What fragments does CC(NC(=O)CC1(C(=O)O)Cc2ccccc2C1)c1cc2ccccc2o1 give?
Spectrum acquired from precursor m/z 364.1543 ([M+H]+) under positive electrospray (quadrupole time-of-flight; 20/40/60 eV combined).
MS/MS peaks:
91.0546 | 6
115.0546 | 15
117.0702 | 20
127.0547 | 3
129.0703 | 3
145.0653 | 100
202.0868 | 3
